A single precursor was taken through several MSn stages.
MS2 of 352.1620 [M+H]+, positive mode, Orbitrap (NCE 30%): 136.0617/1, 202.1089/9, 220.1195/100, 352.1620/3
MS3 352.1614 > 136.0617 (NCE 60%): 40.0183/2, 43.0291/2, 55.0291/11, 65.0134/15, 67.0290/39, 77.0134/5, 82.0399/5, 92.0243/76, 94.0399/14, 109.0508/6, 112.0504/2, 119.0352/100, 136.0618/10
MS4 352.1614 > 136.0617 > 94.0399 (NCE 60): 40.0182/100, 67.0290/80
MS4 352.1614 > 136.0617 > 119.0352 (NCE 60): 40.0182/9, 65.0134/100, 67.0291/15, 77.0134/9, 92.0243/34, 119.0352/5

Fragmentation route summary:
C15H22N5O5+ -(C10H16O5)-> C5H6N5+ -(CH2N2)-> C4H4N3+
C15H22N5O5+ -(C10H16O5)-> C5H6N5+ -(H3N)-> C5H3N4+
1. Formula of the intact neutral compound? C15H21N5O5
2. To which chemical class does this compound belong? Nucleosides, nucleotides, and analogues > Purine nucleosides
3. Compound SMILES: OCC1OC(n2cnc3c(NC4CCCC4O)ncnc32)C(O)C1O
4. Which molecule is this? N-2-Hydroxycyclopentyladenosine
